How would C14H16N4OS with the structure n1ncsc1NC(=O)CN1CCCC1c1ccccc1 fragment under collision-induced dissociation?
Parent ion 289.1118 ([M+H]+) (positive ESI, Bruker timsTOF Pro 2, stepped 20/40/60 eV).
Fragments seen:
mz,intensity,formula
68.050,3,C4H6N+
91.055,66,C7H7+
102.012,5,C2H4N3S+
103.054,2,C8H7+
115.055,5,C9H7+
116.062,9,C9H8+
128.062,4,C10H8+
129.070,7,C10H9+
131.086,51,C10H11+
143.086,6,C11H11+
160.112,100,C11H14N+
188.108,7,C12H14NO+
289.112,31,C14H17N4OS+
CCS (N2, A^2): 165.3
